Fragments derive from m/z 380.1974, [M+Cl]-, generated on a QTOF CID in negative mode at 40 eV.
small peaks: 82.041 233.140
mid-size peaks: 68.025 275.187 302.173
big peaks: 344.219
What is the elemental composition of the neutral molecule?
C17H27N7O
Which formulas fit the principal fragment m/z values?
344.219 C17H26N7O-, 302.173 C14H20N7O-, 275.187 C15H23N4O-
Please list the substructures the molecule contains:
amide, tertiary amine, piperidine, pyrazole
Structural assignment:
CC(C(=O)Nc1ccnn1C(C)C)N1CCCC(Cn2cncn2)C1
